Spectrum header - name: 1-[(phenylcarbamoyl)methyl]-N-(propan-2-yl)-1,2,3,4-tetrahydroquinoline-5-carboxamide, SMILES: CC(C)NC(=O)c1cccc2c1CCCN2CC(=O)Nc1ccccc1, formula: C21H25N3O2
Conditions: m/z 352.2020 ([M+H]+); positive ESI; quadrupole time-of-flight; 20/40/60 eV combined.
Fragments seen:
low abundance, 0-5%: [187.0869 [C11H11N2O+]; 143.0712; 130.0654 [C9H8N+]]
less abundant, 5-30%: [352.2019 [C21H26N3O2+]; 189.1027 [C11H13N2O+]; 174.0908 [C11H12NO+]; 172.0763 [C11H10NO+]; 146.0969 [C10H12N+]; 144.0812 [C10H10N+]; 131.0732 [C9H9N+]; 118.0653 [C8H8N+]]
abundant, 30-100%: [231.1499 [C14H19N2O+]]
CCS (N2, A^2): 192.8
